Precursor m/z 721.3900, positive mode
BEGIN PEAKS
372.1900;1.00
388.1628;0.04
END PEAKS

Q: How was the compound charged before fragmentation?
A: [2M+Na]+
Q: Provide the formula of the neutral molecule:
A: C18H27N3O4
Q: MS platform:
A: Bruker timsTOF Pro 2
Q: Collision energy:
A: 20 eV
Q: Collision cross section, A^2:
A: 256.9
